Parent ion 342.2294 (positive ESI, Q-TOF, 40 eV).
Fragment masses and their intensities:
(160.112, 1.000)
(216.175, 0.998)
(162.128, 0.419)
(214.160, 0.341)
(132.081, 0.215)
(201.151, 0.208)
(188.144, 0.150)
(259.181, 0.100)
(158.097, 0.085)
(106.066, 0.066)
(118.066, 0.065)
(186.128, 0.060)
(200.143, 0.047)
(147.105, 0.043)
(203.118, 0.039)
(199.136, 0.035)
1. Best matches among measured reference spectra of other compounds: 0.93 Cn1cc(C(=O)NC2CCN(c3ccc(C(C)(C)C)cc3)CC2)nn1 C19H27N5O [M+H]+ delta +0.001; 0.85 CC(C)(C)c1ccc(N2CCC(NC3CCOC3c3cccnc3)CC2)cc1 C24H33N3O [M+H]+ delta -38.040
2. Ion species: [M+H]+
3. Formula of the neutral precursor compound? C19H27N5O
4. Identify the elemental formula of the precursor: C19H28N5O+
5. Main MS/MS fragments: 259.181 C16H23N2O+, 216.175 C15H22N+, 214.160 C15H20N+, 201.151 C14H19N+, 188.144 C13H18N+, 162.128 C11H16N+, 160.112 C11H14N+, 132.081 C9H10N+
6. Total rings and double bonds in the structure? 9
7. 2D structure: Cc1n[nH]nc1C(=O)NC1CCN(c2ccc(C(C)(C)C)cc2)CC1
8. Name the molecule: N-[1-(4-tert-butylphenyl)piperidin-4-yl]-5-methyl-2H-1,2,3-triazole-4-carboxamide
